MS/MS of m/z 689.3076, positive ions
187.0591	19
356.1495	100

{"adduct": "[2M+Na]+", "formula": "C19H19N5O", "fragments": "187.0591 C7H8N4NaO+", "smiles": "O=C(NC1CCCn2ncnc21)N(c1ccccc1)c1ccccc1", "instrument": "Bruker timsTOF Pro 2", "collision_energy": "60 eV", "ccs": "259.4"}
